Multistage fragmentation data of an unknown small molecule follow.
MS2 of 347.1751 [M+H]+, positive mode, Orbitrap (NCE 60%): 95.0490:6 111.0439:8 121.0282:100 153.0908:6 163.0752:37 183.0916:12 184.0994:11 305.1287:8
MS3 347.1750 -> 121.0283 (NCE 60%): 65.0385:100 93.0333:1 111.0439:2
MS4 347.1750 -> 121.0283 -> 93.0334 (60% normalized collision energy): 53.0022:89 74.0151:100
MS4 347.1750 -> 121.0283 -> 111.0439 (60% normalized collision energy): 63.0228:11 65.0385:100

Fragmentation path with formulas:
C22H23N2O2+ -(C15H18N2)-> C7H5O2+ -(CO)-> C6H5O+
1. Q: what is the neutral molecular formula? C22H22N2O2
2. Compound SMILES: CCCOc1cccc(C(=O)Nc2ccc(Cc3ccncc3)cc2)c1
3. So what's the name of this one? 3-propoxy-N-[4-(pyridin-4-ylmethyl)phenyl]benzamide
